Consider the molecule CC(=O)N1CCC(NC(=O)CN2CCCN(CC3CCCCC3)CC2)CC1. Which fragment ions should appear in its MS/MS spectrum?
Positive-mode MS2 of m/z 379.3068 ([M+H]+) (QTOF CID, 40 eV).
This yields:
- big peaks (over 30%): 209.2021 [C13H25N2+] 379.3068 [C21H39N4O2+]
- mid-size peaks (5 to 30%): 70.0652 [C4H8N+] 72.0808 [C4H10N+] 84.0809 [C5H10N+] 113.1075 [C6H13N2+] 124.0763 [C7H10NO+] 126.1283 [C8H16N+] 140.1439 [C9H18N+] 152.1441 [C10H18N+] 154.1597 [C10H20N+] 155.1183 [C8H15N2O+] 164.1445 [C11H18N+] 166.1597 [C11H20N+] 181.1705 [C11H21N2+] 240.1713 [C12H22N3O2+]
